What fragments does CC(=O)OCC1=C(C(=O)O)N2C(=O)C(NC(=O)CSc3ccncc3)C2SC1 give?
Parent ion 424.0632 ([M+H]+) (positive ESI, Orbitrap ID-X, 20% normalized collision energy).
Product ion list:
strong (>30%): 112.021 [C5H6NS+] 141.048 [C6H9N2S+] 152.016 [C7H6NOS+] 181.043 [C8H9N2OS+] 292.058 [C13H14N3OS2+]
medium (5-30%): 165.048 [C8H9N2S+] 169.043 [C7H9N2OS+] 209.038 226.024 320.053 [C14H14N3O2S2+] 364.043 [C15H14N3O4S2+]
weak (<5%): 85.010 [C4H5S+] 111.014 [C5H5NS+] 124.022 [C6H6NS+] 156.011 [C6H6NO2S+] 167.028 [C7H7N2OS+]
